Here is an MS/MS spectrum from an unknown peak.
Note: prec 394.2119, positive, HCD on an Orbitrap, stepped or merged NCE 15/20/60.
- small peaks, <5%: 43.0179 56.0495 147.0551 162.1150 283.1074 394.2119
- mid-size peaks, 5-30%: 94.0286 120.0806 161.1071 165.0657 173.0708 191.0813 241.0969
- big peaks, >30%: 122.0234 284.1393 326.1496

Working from [M+H]+: M = 394.2119 - 1.0073 = 393.2046 Da.
Exam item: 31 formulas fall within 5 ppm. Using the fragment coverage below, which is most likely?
C13H25F2N9O3 -0.6 ppm, 94%
C23H27N3O3 -1.6 ppm, 100%
C14H29FN7O3P -1.9 ppm, 88%
Formula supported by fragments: C23H27N3O3, -1.6 ppm, RDBE 12.
Reading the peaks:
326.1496 C18H20N3O3+, loss of C5H8
284.1393 C16H18N3O2+, loss of C7H10O
241.0969 C14H13N2O2+, loss of C9H15NO
122.0234 C6H4NO2+, loss of C17H24N2O
94.0286 C5H4NO+, loss of C18H24N2O2
Conclusion: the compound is CC(=O)c1ccc(N2CCN(C(=O)c3ccnc(OC4CCCC4)c3)CC2)cc1, formula C23H27N3O3.
